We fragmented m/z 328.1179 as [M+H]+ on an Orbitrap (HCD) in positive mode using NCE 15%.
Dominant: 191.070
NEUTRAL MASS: 327.1107
FORMULA: C18H17NO5
FRAGMENTS: 191.070 C11H11O3+
CLASS: Phenylpropanoids and polyketides > Cinnamic acids and derivatives > Cinnamic acid amides
GROUPS: carboxylic acid, amide, methoxy, benzene ring
SMILES: COc1ccc(C=CC(=O)Nc2ccccc2C(=O)O)cc1OC
NAME: tranilast
